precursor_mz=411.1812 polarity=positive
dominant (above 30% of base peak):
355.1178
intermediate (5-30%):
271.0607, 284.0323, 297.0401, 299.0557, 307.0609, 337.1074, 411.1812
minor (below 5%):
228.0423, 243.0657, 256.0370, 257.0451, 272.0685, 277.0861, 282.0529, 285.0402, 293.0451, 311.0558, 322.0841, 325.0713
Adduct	[M+H]+
Formula	C24H26O6
Class	Organoheterocyclic compounds > Benzopyrans > 1-benzopyrans
Np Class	Shikimates and Phenylpropanoids; Xanthones
Name	Cratoxyarborenone E
Smiles	COc1c(O)cc2c(=O)c3c(O)cc(O)c(CC=C(C)C)c3oc2c1CC=C(C)C
Instrument	Orbitrap ID-X
Collision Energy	NCE 20/30/60 merged
